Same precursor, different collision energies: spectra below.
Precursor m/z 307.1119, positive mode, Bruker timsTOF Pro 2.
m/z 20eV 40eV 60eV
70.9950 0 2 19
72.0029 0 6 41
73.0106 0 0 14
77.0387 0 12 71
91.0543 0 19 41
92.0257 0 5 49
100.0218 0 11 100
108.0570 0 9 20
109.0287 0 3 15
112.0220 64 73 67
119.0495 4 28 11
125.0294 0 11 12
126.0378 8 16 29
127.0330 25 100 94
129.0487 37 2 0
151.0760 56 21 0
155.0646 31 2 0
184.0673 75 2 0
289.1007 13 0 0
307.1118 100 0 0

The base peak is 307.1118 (C15H19N2O3S+) when the collision energy is low and 100.0218 (C4H6NS+) when it is high.
1. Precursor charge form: [M+H]+
2. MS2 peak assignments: 289.1007 C15H17N2O2S+; 184.0673 C8H12N2OS+; 155.0646 C7H11N2S+; 151.0760 C9H11O2+; 129.0487 C5H9N2S+; 127.0330 C5H7N2S+; 119.0495 C8H7O+; 112.0220 C5H6NS+
3. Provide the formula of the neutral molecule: C15H18N2O3S
4. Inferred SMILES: COc1ccc(OC(C)C(=O)NCc2nc(C)cs2)cc1
5. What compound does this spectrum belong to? 2-(4-methoxyphenoxy)-N-[(4-methyl-1,3-thiazol-2-yl)methyl]propanamide
